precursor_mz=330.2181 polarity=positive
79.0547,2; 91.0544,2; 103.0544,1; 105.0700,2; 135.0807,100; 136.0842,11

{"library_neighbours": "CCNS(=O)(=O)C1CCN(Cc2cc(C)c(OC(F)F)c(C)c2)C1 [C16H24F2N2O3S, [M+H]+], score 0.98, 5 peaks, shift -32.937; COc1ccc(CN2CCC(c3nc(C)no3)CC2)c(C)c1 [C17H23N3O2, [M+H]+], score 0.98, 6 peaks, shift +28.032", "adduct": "[M+H]+", "neutral_mass": "329.2103", "formula": "C19H27N3O2", "fragments": "135.0807 C9H11O+", "smiles": "COc1ccc(CN2CCCC(c3noc(C(C)C)n3)C2)c(C)c1", "instrument": "Bruker timsTOF Pro 2", "collision_energy": "40 eV", "ccs": "181.6"}
